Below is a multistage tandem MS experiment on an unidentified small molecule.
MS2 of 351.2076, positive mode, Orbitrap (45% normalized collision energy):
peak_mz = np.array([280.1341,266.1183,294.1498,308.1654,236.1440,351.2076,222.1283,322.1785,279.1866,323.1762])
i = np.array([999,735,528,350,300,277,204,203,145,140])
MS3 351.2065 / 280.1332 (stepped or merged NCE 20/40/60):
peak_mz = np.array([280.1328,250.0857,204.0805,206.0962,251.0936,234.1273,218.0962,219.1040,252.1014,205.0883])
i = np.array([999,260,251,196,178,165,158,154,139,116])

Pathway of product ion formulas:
C22H27N2O2+, minus C4H9N gives C18H18NO2+
Which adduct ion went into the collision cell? [M+H]+
Best-fit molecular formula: C22H26N2O2
Which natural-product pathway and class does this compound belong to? Alkaloids; Tryptophan alkaloids; Aspidosperma type
SMILES: c12ccccc1n1c3c2CCN2CCCC(CC)(C=C1C(=O)OCC)C32
Proper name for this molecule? vinpocetine
Known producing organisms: Catharanthus roseus
